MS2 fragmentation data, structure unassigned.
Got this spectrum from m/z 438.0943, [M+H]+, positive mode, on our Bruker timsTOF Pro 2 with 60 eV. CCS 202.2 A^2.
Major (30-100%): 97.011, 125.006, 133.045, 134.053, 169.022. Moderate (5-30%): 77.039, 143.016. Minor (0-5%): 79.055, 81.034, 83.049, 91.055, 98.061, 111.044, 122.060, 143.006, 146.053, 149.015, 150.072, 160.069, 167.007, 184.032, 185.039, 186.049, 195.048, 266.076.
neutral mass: 437.0864
precursor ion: C21H22ClFNO4S+
fragments: 134.053 C9H7F+, 125.006 C6H5OS+, 97.011 C5H5S+
diagnostic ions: 77.039 = phenyl
formula: C21H21ClFNO4S
rdbe: 11
groups: amide, sulfone, benzene ring, aryl fluoride, aryl chloride
smiles: O=C(NC1CC1c1ccc(Cl)c(F)c1)C1(S(=O)(=O)c2ccccc2)CCOCC1
